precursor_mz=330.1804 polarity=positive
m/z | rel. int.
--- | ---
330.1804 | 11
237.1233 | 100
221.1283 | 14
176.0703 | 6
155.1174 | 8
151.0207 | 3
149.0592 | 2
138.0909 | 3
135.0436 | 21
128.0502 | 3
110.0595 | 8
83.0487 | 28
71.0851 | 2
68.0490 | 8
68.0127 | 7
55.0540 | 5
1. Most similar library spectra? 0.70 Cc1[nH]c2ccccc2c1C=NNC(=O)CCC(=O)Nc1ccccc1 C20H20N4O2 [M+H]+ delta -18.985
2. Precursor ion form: [M+H]+
3. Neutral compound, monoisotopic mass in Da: 329.1739
4. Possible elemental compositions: C15H27ClF3NO (-0.6 ppm), C12H24N7O2P (+0.6 ppm), C18H23N3O3 (-2.5 ppm), C11H28FN5OS2 (+3.6 ppm), C11H23N9OS (-4.6 ppm); 18 CHNOPSFCl formulas within 5 ppm
5. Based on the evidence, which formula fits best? C18H23N3O3
6. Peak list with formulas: 237.1233 C12H17N2O3+; 221.1283 C12H17N2O2+; 176.0703 C10H10NO2+; 155.1174 C8H15N2O+; 110.0595 C6H8NO+; 83.0487 C5H7O+; 68.0490 C4H6N+; 68.0127 C3H2NO+
7. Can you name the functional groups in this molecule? amide, ketone, benzene ring
8. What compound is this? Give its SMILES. CC1(C)CC(=O)CC(=NNC(=O)CCC(=O)Nc2ccccc2)C1
9. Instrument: Orbitrap ID-X
10. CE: NCE 20/30/60 merged
